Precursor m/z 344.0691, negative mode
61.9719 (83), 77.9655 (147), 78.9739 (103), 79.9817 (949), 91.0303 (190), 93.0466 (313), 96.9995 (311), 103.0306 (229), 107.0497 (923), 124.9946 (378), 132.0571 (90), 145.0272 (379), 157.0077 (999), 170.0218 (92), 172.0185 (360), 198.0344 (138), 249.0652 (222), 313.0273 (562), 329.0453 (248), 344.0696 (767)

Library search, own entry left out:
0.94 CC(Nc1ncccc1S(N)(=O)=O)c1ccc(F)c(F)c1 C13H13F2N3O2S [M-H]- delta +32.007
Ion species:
[M-H]-
Neutral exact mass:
345.0759
Formula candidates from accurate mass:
C17H16NO5P (-0.7 ppm), C9H20N3O7PS (+1.2 ppm), C14H14F3N3O2S (+1.4 ppm), C11H16Cl2F3N5 (+8.4 ppm); 97 CHNOPSFCl formulas within 10 ppm
Formula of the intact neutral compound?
C14H14F3N3O2S
Structure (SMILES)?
CC(Nc1ncccc1S(N)(=O)=O)c1ccc(C(F)(F)F)cc1
Instrument:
Bruker timsTOF Pro 2
Which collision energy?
40 eV
Collision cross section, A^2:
175.7
